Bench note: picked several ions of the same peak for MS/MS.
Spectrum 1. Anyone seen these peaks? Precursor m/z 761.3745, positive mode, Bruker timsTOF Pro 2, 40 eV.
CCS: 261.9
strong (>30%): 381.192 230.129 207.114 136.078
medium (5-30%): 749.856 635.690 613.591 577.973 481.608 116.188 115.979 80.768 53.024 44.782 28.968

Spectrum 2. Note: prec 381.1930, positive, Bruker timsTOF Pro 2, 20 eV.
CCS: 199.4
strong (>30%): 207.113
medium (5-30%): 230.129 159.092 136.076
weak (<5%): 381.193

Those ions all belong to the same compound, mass 380.1836 from 761.3745 as [2M+H]+; 380.1857 from 381.1930 as [M+H]+.
Which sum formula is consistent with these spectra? C21H24N4O3
Product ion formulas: from the [M+H]+ precursor, 230.129 C13H16N3O+; 207.113 C11H15N2O2+; 159.092 C10H11N2+; 136.076 C8H10NO+
Enter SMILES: CCc1ccc(-c2noc(CN(C)CC(=O)Nc3cccc(OC)c3)n2)cc1
